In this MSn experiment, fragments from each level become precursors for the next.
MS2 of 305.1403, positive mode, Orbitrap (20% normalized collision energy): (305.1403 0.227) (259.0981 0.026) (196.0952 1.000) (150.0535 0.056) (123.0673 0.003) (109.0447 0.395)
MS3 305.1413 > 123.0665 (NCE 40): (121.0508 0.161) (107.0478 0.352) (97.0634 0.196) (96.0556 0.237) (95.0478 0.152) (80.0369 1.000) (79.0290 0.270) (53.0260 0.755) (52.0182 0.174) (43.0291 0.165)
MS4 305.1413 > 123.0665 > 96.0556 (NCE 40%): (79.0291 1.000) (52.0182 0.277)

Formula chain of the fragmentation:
C15H18FN4O2+ -(C10H11FO2)-> C5H7N4+ -(CHN)-> C4H6N3+
Q: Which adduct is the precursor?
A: [M+H]+
Q: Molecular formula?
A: C15H17FN4O2
Q: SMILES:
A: CCOC(=O)Nc1ccc(NCc2ccc(F)cc2)nc1N
Q: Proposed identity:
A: Flupirtine
